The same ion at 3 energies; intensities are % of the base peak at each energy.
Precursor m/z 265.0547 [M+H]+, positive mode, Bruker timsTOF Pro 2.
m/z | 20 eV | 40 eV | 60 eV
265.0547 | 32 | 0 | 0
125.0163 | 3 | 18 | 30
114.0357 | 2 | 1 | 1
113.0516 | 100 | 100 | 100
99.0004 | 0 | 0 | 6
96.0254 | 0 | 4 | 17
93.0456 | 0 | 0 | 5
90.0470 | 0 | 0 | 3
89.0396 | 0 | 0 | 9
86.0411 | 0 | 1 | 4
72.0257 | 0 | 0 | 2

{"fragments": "113.0516 C5H6FN2+, 96.0254 C5H3FN+", "formula": "C13H10ClFN2O", "smiles": "O=C(Cc1ccc(Cl)cc1)Nc1ccncc1F"}
